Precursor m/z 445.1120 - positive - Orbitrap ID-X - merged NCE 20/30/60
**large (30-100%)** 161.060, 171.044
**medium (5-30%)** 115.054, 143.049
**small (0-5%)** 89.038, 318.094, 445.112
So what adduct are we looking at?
[M+H]+
exact_mass_neutral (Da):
444.1052
Assigned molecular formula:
C23H19ClF2N2O3
Which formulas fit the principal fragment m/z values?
171.044 C11H7O2+, 143.049 C10H7O+, 115.054 C9H7+
Chemical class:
Benzene and substituted derivatives / Benzoyl derivatives
Output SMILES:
O=C(Nc1ccc(Cl)cc1)C1CN(C(=O)c2cccc(-c3ccco3)c2)CC(F)(F)C1
